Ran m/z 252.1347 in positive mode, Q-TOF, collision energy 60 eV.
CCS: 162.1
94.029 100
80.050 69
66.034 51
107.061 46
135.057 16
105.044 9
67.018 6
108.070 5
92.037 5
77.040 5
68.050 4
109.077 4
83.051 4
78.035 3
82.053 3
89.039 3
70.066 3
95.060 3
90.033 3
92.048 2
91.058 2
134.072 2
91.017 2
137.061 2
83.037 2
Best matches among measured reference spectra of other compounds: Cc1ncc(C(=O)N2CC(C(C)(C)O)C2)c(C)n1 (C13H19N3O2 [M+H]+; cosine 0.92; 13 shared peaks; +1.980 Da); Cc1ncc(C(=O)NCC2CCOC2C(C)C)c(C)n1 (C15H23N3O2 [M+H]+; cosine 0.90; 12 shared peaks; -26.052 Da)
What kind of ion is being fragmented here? [M+H]+
What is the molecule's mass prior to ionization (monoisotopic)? 251.1270
Possible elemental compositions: C12H17N3O3 (+1.7 ppm), C10H19F2N3S (+2.6 ppm), C10H14FN7 (-8.2 ppm); 9 CHNOPSFCl formulas within 10 ppm
Which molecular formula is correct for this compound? C12H17N3O3
Peak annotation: 135.057 C7H7N2O+, 107.061 C6H7N2+, 94.029 C5H4NO+, 80.050 C5H6N+, 66.034 C4H4N+
Give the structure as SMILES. Cc1ncc(C(=O)NCC2(O)CCOC2)c(C)n1
So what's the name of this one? N-[(3-hydroxyoxolan-3-yl)methyl]-2,4-dimethylpyrimidine-5-carboxamide
